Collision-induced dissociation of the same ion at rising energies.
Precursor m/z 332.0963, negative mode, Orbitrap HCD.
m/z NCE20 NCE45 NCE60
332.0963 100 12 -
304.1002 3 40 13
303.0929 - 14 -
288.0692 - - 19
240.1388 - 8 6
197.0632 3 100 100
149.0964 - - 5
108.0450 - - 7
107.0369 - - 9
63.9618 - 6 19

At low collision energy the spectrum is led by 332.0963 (C17H18NO4S-); at high energy, 197.0632 (C10H13O2S-) takes over.
adduct: [M-H]-
fragments: 304.1002 C16H18NO3S-; 303.0929 C16H17NO3S-; 288.0692 C15H14NO3S-; 197.0632 C10H13O2S-; 63.9618 O2S-
formula: C17H19NO4S
smiles: CC(C)(C)c1ccc(S(=O)(=O)Nc2ccc3c(c2)OCO3)cc1
